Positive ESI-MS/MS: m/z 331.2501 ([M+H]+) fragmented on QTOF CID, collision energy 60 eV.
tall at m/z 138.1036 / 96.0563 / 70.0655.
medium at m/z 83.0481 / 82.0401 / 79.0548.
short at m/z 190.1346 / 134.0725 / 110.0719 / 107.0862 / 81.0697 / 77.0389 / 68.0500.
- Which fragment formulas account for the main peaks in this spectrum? 138.1036 C7H12N3+, 96.0563 C4H6N3+, 70.0655 C4H8N+
- How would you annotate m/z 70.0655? C4H8N+
- What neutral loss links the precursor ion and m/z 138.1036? C12H19NO
- Marker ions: 70.0655 = pyrrolinium (proline/pyrrolidine immonium)
- From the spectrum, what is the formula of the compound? C19H30N4O
- What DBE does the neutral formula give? 7
- Structure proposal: O=C(CCC1CCCC1)N1CCCC1c1nnc2n1CCCCC2
